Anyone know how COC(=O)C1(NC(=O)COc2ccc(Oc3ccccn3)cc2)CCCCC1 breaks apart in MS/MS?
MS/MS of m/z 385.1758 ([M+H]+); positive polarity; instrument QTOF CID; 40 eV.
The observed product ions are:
78.034 2
79.054 3
81.070 19
96.045 3
98.097 24
109.065 3
110.097 82
141.092 2
142.123 10
170.061 15
172.076 15
186.055 3
187.063 5
188.071 40
200.071 100
227.082 3
228.066 4
245.092 10
297.160 4
325.155 28
CCS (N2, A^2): 185.2
